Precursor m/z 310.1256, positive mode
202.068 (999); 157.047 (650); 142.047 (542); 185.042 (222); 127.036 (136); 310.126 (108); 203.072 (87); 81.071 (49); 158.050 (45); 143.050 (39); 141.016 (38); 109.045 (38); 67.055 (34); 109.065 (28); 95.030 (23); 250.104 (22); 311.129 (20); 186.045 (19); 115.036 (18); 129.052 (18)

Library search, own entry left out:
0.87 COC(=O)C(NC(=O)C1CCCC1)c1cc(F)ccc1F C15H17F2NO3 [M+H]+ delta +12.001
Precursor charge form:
[M+H]+
Formula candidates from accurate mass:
C8H19ClF3N5O2 (+1.2 ppm), C16H17F2NO3 (+2.2 ppm), C12H24NO4PS (+6.3 ppm), C14H17ClFN5 (+8.6 ppm), C11H15F4N5O (-9.5 ppm); 33 CHNOPSFCl formulas within 10 ppm
Determine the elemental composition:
C16H17F2NO3
Formula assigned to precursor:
C16H18F2NO3+
Structural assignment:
COC(=O)C(NC(=O)CC1C=CCC1)c1cc(F)ccc1F
Which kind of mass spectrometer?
Bruker timsTOF Pro 2
Energy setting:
stepped 20/40/60 eV
Collision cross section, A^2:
167.4
